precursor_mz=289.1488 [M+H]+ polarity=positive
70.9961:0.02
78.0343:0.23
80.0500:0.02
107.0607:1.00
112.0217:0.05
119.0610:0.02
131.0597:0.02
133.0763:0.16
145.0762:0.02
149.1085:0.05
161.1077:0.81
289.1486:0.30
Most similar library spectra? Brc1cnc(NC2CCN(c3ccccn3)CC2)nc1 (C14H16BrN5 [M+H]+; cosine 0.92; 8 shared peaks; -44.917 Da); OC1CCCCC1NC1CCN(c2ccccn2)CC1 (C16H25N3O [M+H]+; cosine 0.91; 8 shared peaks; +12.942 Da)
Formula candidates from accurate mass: C9H19F3N4O3 (+2.1 ppm), C15H20N4S (+2.3 ppm), C14H22ClFN2O (+3.7 ppm), C14H25ClN2S (-4.1 ppm), C17H18F2N2 (-7.9 ppm); 18 CHNOPSFCl formulas within 10 ppm
What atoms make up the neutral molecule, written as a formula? C15H20N4S
Top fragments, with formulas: 161.1077 C10H13N2+, 133.0763 C8H9N2+, 112.0217 C5H6NS+, 107.0607 C6H7N2+, 78.0343 C5H4N+
From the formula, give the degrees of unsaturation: 8
2D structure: Cc1nc(CNC2CCN(c3ccccn3)CC2)cs1
Instrument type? Bruker timsTOF Pro 2
Which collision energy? stepped 20/40/60 eV
Collision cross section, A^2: 161.5
